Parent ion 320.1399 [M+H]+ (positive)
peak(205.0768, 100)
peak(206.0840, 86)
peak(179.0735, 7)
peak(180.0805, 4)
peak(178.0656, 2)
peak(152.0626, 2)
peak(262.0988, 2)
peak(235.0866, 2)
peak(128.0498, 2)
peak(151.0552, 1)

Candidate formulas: C12H17N9S (-0.4 ppm), C19H17N3O2 (+1.7 ppm), C18H22ClNO2 (-4.0 ppm), C8H19F2N5O6 (+7.2 ppm); 43 CHNOPSFCl formulas within 10 ppm
What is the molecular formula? C19H17N3O2
Fragment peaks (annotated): 206.0840 C14H10N2+, 205.0768 C14H9N2+
Double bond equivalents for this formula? 13
Which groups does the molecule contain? amide; methoxy; benzene ring; pyridine
Structure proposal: c1ccncc1-c1cc(C(=O)N2CC(OC)C2)c2ccccc2n1
Instrument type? Bruker timsTOF Pro 2
Which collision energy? 60 eV
Collision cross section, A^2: 186.6
